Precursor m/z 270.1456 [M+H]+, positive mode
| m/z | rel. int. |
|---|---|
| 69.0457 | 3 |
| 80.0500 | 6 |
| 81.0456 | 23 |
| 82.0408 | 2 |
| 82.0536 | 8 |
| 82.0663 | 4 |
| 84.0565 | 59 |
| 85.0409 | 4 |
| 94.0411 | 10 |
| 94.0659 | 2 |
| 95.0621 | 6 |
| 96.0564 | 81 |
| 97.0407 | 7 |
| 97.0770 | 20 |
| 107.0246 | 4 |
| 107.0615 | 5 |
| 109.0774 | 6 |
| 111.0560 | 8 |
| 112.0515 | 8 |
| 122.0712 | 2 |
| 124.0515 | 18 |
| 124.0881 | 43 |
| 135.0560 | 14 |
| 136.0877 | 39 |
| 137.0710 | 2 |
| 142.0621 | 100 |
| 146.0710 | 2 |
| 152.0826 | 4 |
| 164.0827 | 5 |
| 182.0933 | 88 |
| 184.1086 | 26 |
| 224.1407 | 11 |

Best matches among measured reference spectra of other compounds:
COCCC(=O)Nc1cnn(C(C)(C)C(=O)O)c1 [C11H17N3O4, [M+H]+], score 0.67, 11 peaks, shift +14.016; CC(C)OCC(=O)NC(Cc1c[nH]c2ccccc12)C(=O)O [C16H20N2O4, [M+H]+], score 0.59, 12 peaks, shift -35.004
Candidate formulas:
C13H15N7 (-2.1 ppm), C12H19N3O4 (+2.9 ppm), C10H24NO5P (-3.3 ppm); 16 CHNOPSFCl formulas within 10 ppm
Which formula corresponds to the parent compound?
C12H19N3O4
In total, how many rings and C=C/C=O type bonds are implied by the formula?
5
Annotated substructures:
carboxylic acid; amide; pyrazole
2D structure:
CC(C)OCC(=O)Nc1cnn(C(C)(C)C(=O)O)c1
Instrument:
Bruker timsTOF Pro 2
CE:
40 eV
CCS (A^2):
168.5
